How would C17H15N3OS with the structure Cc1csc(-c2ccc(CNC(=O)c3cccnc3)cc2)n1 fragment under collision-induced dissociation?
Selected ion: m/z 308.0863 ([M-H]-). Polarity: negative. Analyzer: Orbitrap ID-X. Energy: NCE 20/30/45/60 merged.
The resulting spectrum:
MAJOR: m/z 308.0862
MODERATE: m/z 229.0434
MINOR: m/z 70.9955 174.0373
